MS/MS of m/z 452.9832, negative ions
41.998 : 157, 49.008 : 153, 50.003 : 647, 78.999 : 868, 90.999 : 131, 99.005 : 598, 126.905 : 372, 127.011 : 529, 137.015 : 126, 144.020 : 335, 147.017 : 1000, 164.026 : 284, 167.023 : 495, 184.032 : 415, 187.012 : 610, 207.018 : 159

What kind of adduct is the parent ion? [M-H]-. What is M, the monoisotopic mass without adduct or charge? 453.9914. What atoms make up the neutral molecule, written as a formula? C14H11F4IN4O. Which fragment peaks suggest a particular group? 126.905 = iodide, 41.998 = cyanate. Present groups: amide; benzene ring; pyrazole. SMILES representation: O=C(Cn1nc(C(F)F)cc1C(F)F)NN=Cc1cccc(I)c1. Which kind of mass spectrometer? Orbitrap ID-X, MSn scans merged into one pseudo-MS2. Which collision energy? merged NCE 20/30/40/60.
